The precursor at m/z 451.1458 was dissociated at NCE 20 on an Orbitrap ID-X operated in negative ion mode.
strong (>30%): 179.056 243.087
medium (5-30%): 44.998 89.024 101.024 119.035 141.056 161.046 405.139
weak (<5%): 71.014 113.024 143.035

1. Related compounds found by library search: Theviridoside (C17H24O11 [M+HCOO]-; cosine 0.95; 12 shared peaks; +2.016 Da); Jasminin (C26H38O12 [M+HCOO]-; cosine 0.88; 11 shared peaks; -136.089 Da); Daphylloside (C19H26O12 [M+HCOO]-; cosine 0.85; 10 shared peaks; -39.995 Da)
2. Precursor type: [M+HCOO]-
3. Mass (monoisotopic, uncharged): 406.1475
4. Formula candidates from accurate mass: C17H26O11 (+0.2 ppm), C30H18N2 (+1.5 ppm), C11H27FN6O5S2 (+1.9 ppm); 76 CHNOPSFCl formulas within 5 ppm
5. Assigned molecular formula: C17H26O11
6. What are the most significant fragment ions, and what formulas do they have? 405.139 C17H25O11-; 243.087 C11H15O6-; 179.056 C6H11O6-; 89.024 C3H5O3-; 44.998 CHO2-
7. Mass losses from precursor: CH2O2 (formic acid from the adduct) to 405.139
8. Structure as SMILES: COC(=O)C1=COC(OC2OC(CO)C(O)C(O)C2O)C2C(C)OC(O)CC12
9. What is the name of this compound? Morroniside
10. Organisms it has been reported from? Lonicera tatarica, Lonicera japonica, Cornus officinalis, among others
